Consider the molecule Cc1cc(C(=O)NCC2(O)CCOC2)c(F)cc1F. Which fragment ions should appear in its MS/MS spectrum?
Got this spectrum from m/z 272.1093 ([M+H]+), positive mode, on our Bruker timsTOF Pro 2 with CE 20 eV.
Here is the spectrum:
83.0499, 100
155.0310, 83
184.0580, 5
254.0995, 40
272.1106, 26
Collision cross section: 156.3
